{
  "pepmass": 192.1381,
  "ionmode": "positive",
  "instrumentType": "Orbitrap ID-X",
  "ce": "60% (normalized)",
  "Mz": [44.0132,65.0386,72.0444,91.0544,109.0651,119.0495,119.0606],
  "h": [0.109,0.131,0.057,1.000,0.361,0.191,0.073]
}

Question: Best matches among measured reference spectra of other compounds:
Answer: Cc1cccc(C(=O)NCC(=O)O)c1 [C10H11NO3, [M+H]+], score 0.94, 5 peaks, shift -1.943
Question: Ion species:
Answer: [M+H]+
Question: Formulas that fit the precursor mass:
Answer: C12H17NO (-1.0 ppm)
Question: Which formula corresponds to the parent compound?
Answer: C12H17NO
Question: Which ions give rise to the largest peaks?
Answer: 119.0495 C8H7O+, 91.0544 C7H7+, 72.0444 C3H6NO+
Question: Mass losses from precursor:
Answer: C4H11N (diethylamine) to 119.0495
Question: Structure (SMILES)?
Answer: CCN(CC)C(=O)c1cccc(C)c1
Question: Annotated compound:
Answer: Diethyltoluamide
